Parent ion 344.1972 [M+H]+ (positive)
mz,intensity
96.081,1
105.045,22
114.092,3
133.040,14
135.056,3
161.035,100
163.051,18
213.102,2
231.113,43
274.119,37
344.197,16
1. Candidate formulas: C19H25N3O3 (+1.0 ppm), C16H26FN3O4 (-2.4 ppm), C16H29ClF3NO (+2.8 ppm); 38 CHNOPSFCl formulas within 10 ppm
2. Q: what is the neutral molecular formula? C19H25N3O3
3. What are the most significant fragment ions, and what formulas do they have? 274.119 C14H16N3O3+; 231.113 C13H15N2O2+; 163.051 C8H7N2O2+; 161.035 C8H5N2O2+; 135.056 C7H7N2O+; 133.040 C7H5N2O+; 114.092 C6H12NO+; 105.045 C6H5N2+
4. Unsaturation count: 9
5. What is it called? 1-(2,2-dimethylpropyl)-7-{2-oxa-6-azaspiro[3.4]octane-6-carbonyl}-2,3-dihydro-1H-1,3-benzodiazol-2-one
6. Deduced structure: CC(C)(C)Cn1c(=O)[nH]c2cccc(C(=O)N3CCC4(COC4)C3)c21
7. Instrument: Bruker timsTOF Pro 2
8. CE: 20/40/60 eV combined
9. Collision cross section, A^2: 182.9
